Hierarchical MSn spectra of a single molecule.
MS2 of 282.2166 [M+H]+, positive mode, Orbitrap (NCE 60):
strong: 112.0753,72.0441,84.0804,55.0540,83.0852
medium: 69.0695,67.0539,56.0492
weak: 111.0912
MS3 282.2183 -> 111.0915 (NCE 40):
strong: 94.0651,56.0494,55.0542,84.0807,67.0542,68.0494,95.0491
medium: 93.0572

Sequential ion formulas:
C15H28N3O2+ -(C9H17NO2)-> C6H11N2+
Q: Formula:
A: C15H27N3O2
Q: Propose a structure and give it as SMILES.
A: CN(C)C(=O)N1CCC(C(=O)NC2CCCCC2)CC1
